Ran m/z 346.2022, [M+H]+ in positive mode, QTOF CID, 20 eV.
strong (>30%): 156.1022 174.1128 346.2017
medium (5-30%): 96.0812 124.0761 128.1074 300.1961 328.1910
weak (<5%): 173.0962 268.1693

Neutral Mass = 345.1940
Precursor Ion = C20H28NO4+
Fragments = 328.1910 C20H26NO3+; 300.1961 C19H26NO2+; 174.1128 C8H16NO3+; 156.1022 C8H14NO2+; 128.1074 C7H14NO+
Neutral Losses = H2O (water) to 328.1910; CH2O2 (formic acid (or H2O + CO)) to 300.1961
Formula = C20H27NO4
Rdbe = 8
Groups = carboxylic acid, amide, methoxy, benzene ring, piperidine
Smiles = COCC1(C(=O)O)CCCN(C(=O)CC2CC(c3ccccc3)C2)C1
Name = 3-(methoxymethyl)-1-[2-(3-phenylcyclobutyl)acetyl]piperidine-3-carboxylic acid
